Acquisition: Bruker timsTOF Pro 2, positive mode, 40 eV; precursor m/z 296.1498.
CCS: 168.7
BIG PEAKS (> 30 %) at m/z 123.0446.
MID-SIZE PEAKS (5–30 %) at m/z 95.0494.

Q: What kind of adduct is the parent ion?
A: [M+H]+
Q: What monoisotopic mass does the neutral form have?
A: 295.1420
Q: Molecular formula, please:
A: C15H21NO5
Q: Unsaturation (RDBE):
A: 6
Q: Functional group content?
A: carboxylic acid, amide, furan
Q: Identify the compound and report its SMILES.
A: c1(C(=O)NCC(C(=O)O)C2CCOCC2)oc(C)cc1C
